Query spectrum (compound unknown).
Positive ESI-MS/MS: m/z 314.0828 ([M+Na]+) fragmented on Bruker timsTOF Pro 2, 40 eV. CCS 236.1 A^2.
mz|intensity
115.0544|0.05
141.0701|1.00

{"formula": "C15H17NO3S", "groups": "amide, sulfone, benzene ring", "smiles": "CNC(=O)C(C)S(=O)(=O)Cc1cccc2ccccc12"}
